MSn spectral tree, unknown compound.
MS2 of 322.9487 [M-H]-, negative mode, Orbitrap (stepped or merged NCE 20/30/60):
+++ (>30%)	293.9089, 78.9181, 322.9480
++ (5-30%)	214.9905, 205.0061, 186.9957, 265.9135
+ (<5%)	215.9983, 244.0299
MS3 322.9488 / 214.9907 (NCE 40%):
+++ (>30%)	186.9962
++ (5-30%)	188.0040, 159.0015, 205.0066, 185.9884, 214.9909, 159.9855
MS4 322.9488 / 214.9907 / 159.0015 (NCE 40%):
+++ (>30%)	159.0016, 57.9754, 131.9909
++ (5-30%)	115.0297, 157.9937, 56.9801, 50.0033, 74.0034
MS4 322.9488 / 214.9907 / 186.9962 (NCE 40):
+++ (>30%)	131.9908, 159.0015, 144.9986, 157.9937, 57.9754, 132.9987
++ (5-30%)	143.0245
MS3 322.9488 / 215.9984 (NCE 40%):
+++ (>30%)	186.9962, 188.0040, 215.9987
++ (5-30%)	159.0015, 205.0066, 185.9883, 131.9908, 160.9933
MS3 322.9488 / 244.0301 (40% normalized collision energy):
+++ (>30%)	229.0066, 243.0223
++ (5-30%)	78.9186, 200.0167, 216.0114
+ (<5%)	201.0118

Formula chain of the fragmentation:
C12H8BrN2O2S-, minus C2H5Br gives C10H3N2O2S-, minus C2O2 gives C8H3N2S-
C12H8BrN2O2S-, minus C2H5Br gives C10H3N2O2S-, minus CO gives C9H3N2OS-
C12H8BrN2O2S-, minus C2H4Br gives C10H4N2O2S-
C12H8BrN2O2S-, minus Br gives C12H8N2O2S-
formula	C12H9BrN2O2S
smiles	CCOc1c(Br)ccc2c1sc1nc[nH]c(=O)c12
